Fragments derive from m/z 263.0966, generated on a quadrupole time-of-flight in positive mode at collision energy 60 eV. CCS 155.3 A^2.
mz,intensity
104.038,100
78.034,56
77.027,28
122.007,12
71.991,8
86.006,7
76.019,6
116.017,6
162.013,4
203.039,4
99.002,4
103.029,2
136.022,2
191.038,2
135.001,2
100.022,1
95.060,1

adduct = [M+H]+
neutral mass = 262.0888
formula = C12H14N4OS
fragments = 78.034 C5H4N+, 77.027 C5H3N+, 76.019 C5H2N+
smiles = c1cccc(-c2nnc(N3CCC(OC)C3)s2)n1
